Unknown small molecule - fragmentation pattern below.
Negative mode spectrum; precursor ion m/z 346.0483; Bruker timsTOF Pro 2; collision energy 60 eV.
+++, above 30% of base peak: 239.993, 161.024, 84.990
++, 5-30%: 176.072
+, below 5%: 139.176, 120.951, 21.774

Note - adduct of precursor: [M-H]-. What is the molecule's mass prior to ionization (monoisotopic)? 347.0551. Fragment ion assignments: 239.993 C10H4F2NO2S-, 84.990 CF3O-. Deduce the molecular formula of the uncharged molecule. C13H12F3N3O3S. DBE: 8. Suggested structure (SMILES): O=S(=O)(c1ccc(OC(F)(F)F)cc1)N1CC(c2cc[nH]n2)C1.
